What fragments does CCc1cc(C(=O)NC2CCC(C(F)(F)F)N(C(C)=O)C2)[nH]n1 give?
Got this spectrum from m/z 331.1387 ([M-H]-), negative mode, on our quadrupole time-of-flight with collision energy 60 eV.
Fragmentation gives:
|m/z|Relative intensity %|Ion|
|:---|:---|:---|
|95.062|100.0|C5H7N2-|
|120.056|40.4|C6H6N3-|
|80.038|30.2|C4H4N2-|
|68.996|27.5|CF3-|
|105.032|19.3||
|107.061|12.0|C6H7N2-|
|93.045|8.8|C5H5N2-|
|149.071|8.0|C8H9N2O-|
|133.041|6.4|C7H5N2O-|
|138.066|5.6|C6H8N3O-|
|93.015|5.2||
|80.014|4.9|C4H2NO-|
